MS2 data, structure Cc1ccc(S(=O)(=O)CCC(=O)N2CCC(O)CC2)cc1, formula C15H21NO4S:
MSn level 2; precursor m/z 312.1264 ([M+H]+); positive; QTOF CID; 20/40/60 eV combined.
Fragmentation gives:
Ion at 67.055, int. 3 (C5H7+)
Ion at 77.039, int. 7 (C6H5+)
Ion at 84.081, int. 38 (C5H10N+)
Ion at 91.055, int. 11 (C7H7+)
Ion at 102.092, int. 19 (C5H12NO+)
Ion at 105.034, int. 2 (C7H5O+)
Ion at 111.027, int. 12 (C6H7S+)
Ion at 138.092, int. 19 (C8H12NO+)
Ion at 139.022, int. 100 (C7H7OS+)
Ion at 156.102, int. 26 (C8H14NO2+)
Ion at 205.134, int. 5
Ion at 211.043, int. 18 (C10H11O3S+)
Ion at 294.116, int. 30 (C15H20NO3S+)
Ion at 312.127, int. 39 (C15H22NO4S+)
